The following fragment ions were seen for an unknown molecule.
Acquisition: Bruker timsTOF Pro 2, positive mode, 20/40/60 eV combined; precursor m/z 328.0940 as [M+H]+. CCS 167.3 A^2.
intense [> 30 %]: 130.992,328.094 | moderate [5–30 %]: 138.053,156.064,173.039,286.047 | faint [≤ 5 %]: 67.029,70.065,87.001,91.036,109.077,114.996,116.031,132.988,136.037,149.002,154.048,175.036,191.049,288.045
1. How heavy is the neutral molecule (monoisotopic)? 327.0864
2. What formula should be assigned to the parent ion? C11H17F3N3O3S+
3. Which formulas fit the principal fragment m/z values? 286.047 C8H11F3N3O3S+, 156.064 C5H9F3NO+, 154.048 C5H7F3NO+, 138.053 C5H7F3N+, 109.077 C6H9N2+
4. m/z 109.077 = C6H9N2+
5. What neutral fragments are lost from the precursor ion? C3H6 (propene) to 286.047
6. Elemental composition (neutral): C11H16F3N3O3S
7. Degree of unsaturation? 4
8. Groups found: alcohol, sulfonamide, pyrrolidine, imidazole, trifluoromethyl
9. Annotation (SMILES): CC(C)n1cnc(S(=O)(=O)N2CCC(O)(C(F)(F)F)C2)c1
10. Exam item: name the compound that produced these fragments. 1-{[1-(propan-2-yl)-1H-imidazol-4-yl]sulfonyl}-3-(trifluoromethyl)pyrrolidin-3-ol
